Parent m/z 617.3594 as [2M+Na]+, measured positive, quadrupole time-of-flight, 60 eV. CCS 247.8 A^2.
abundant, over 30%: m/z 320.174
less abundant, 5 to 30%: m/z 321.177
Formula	C18H23N3O
Fragments	320.174 C18H23N3NaO+
